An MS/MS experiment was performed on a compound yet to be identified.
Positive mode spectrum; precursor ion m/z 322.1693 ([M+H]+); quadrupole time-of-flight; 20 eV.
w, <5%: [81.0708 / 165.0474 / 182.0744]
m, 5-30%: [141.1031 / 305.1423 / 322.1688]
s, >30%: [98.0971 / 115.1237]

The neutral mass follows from [M+H]+ as 322.1693 - 1.0073 = 321.1620 Da.
Elemental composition C17H24ClN3O (+3.8 ppm, RDBE 7), picked from 25 formulas within 10 ppm.
Diagnostic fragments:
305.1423 C17H22ClN2O+, loss of ammonia (H3N)
182.0744 C10H13ClN+, loss of C7H12N2O
165.0474 C10H10Cl+, loss of C7H15N3O
141.1031 C7H13N2O+, loss of C10H12ClN
115.1237 C6H15N2+, loss of C11H10ClNO
98.0971 C6H12N+, loss of C11H13ClN2O
81.0708 C6H9+, loss of C11H16ClN3O
Annotated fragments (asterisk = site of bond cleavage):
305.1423 *C1CCCCC1NC(=O)NC1CC(c2ccc(Cl)cc2)C1
182.0744 *NC1CC(c2ccc(Cl)cc2)C1
165.0474 *C1CC(c2ccc(Cl)cc2)C1
141.1031 *C(=O)NC1CCCCC1N
Taken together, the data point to NC1CCCCC1NC(=O)NC1CC(c2ccc(Cl)cc2)C1 (C17H24ClN3O).
